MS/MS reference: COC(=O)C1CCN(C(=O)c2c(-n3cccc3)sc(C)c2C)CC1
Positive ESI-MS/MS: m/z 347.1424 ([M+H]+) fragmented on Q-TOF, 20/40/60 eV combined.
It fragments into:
| m/z | rel. int. |
|---|---|
| 110.0112 | 2 |
| 115.0546 | 5 |
| 116.0616 | 3 |
| 117.0581 | 4 |
| 130.0655 | 2 |
| 131.0725 | 2 |
| 132.0807 | 3 |
| 134.0187 | 5 |
| 142.0653 | 4 |
| 143.0733 | 12 |
| 149.0402 | 4 |
| 161.0298 | 2 |
| 176.0533 | 40 |
| 178.0502 | 2 |
| 204.0483 | 100 |
| 206.0457 | 6 |
Ion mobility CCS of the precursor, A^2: 178.6
